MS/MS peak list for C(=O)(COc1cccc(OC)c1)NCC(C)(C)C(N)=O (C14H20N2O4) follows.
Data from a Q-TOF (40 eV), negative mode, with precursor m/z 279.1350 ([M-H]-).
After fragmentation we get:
108.0219:999 123.0449:780 86.0613:68 122.0606:56 87.0456:44 80.0266:30 107.0381:30 74.0251:27
